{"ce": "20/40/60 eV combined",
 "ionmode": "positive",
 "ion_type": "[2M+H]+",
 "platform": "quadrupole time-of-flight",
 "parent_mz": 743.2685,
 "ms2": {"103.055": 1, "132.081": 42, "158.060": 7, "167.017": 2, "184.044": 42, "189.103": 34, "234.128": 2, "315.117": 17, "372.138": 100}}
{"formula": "C19H21N3O3S", "fragments": "189.103 C11H13N2O+; 184.044 C8H10NO2S+; 158.060 C10H8NO+; 132.081 C9H10N+", "smiles": "Cc1ccc2cc(C(=O)N(C)C(C)c3cccc(S(N)(=O)=O)c3)[nH]c2c1"}
